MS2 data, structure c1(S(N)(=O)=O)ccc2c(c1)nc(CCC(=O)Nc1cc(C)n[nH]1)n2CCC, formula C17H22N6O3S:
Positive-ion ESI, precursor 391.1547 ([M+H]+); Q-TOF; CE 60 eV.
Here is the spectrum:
+++, > 30 % | 144.069; 210.034; 224.050; 252.044 [C10H10N3O3S+]
++, 5–30 % | 129.046; 134.072 [C7H8N3+]; 143.061; 146.072; 147.056; 171.056; 172.062; 172.101 [C11H12N2+]; 199.062
